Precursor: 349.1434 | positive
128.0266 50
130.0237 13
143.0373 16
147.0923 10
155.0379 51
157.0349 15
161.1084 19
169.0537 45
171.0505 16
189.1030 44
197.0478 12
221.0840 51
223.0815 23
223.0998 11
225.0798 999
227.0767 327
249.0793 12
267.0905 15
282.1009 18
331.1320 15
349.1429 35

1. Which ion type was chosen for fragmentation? [M+H]+
2. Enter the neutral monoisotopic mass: 348.1353
3. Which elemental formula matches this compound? C17H21ClN4O2
4. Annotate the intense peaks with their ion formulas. 225.0798 C11H14ClN2O+, 221.0840 C12H14ClN2+, 169.0537 C8H10ClN2+, 155.0379 C7H8ClN2+, 128.0266 C6H7ClN+
5. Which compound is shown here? 1-(3-chloro-2-methylpyridin-4-yl)-3-[(3-cyclopropyl-1,2,4-oxadiazol-5-yl)methyl]piperidin-3-ol
6. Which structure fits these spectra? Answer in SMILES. Cc1nccc(N2CCCC(O)(Cc3nc(C4CC4)no3)C2)c1Cl
7. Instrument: Bruker timsTOF Pro 2
8. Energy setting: 40 eV
9. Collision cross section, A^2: 180.4
